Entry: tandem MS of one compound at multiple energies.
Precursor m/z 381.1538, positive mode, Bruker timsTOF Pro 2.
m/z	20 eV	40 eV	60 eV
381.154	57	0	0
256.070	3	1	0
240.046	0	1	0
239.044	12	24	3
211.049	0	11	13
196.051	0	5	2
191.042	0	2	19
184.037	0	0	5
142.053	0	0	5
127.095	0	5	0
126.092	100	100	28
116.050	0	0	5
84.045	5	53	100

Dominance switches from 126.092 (C7H12NO+) to 84.045 (C4H6NO+) across the collision energy range.
- Precursor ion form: [M+H]+
- Which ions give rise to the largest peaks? 239.044 C11H6F3N2O+; 211.049 C10H6F3N2+; 126.092 C7H12NO+; 84.045 C4H6NO+
- Proposed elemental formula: C18H19F3N4O2
- Suggested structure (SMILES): CC(C)N1CC(NC(=O)c2cccc(-n3nccc3C(F)(F)F)c2)CC1=O
